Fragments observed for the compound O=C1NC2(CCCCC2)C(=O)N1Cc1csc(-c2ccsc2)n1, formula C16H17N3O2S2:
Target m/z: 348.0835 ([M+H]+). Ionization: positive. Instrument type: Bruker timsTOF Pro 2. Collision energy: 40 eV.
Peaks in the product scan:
70.9953;6 / 98.0967;8 / 110.0061;5 / 152.9828;2 / 153.1026;4 / 179.9941;100 / 181.9900;9 / 348.0839;12
